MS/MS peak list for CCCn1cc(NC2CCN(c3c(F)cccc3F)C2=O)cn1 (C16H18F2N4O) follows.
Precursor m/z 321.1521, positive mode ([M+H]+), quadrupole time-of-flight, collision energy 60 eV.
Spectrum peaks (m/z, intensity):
83.061 : 22 / 95.029 : 33 / 95.061 : 39 / 96.057 : 73 / 110.071 : 19 / 140.031 : 56 / 142.047 : 100 / 196.057 : 23
Collision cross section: 177.0
